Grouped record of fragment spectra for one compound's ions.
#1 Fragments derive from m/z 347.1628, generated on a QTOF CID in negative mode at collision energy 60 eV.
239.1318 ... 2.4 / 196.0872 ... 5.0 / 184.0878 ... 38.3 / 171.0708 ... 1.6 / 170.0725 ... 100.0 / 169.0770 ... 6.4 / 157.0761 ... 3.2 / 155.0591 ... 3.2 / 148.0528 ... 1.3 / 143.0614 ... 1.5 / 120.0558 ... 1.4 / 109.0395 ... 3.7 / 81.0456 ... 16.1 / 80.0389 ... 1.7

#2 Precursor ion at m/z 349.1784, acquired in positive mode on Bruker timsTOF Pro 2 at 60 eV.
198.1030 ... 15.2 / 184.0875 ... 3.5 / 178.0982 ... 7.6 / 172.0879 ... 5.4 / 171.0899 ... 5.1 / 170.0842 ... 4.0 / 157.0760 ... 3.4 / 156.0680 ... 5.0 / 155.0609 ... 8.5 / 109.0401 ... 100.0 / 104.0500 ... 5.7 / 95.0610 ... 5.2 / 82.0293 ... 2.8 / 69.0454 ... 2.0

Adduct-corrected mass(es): 348.1701 from 347.1628 as [M-H]-, 348.1711 from 349.1784 as [M+H]+.
Question: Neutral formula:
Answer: C19H20N6O
Question: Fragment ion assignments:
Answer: from the [M-H]- precursor, 196.0872 C12H10N3-; 184.0878 C11H10N3-; 170.0725 C10H8N3-; 169.0770 C11H9N2-; 81.0456 C4H5N2-
Question: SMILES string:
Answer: Cc1[nH]ncc1C(=O)N1CCN(c2ccnc(-c3ccccc3)n2)CC1
